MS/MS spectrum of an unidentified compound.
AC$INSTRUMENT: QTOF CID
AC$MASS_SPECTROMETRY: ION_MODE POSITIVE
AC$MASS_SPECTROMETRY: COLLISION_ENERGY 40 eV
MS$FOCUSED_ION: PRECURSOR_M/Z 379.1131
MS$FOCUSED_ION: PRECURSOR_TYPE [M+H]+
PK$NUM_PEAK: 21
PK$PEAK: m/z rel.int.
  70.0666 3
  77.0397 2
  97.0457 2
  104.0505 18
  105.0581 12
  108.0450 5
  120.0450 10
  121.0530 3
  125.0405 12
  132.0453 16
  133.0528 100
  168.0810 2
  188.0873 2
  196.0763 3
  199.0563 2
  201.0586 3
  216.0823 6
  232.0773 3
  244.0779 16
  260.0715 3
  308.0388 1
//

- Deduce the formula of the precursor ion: C18H20FN2O4S+
- Main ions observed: 244.0779 C14H11FNO2+, 216.0823 C13H11FNO+, 125.0405 C7H6FO+
- What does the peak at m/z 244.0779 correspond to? C14H11FNO2+
- Fragment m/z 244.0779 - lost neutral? C4H9NO2S
- Deduce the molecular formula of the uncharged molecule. C18H19FN2O4S
- Unsaturation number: 10
- Compound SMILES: O=C(COc1ccccc1F)Nc1ccc(S(=O)(=O)N2CCCC2)cc1
